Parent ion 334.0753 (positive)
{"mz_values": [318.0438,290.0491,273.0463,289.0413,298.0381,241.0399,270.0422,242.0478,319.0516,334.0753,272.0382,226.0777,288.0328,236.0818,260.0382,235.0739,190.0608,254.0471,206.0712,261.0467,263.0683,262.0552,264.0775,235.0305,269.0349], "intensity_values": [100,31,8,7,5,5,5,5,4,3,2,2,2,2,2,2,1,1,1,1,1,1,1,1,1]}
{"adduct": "[M+H]+", "formula": "C16H13ClFN3O2", "precursor_ion": "C16H14ClFN3O2+", "fragments": "319.0516 C15H11ClFN3O2+, 318.0438 C15H10ClFN3O2+, 298.0381 C15H9ClN3O2+, 290.0491 C14H10ClFN3O+, 270.0422 C14H9ClN3O+", "neutral_losses": "CH3 (a methyl radical) to 319.0516", "groups": "methoxy; aniline nitrogen; benzene ring; pyrimidine; aryl fluoride; aryl chloride", "smiles": "COc1cc2ncnc(Nc3ccc(Cl)cc3F)c2cc1OC", "instrument": "Orbitrap ID-X", "collision_energy": "NCE 60%"}
